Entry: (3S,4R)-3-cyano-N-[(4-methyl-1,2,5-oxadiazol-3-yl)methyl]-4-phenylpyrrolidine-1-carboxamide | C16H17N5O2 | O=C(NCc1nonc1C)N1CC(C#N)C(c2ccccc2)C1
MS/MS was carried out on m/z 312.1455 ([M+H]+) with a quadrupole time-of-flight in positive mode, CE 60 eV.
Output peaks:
156.081|71;
154.066|139;
143.074|157;
142.065|22;
140.050|21;
129.070|656;
128.063|1000;
127.055|440;
117.071|34;
117.059|41;
116.050|41;
115.055|763;
105.034|33;
91.055|137;
89.039|26;
77.039|77
CCS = 179.1
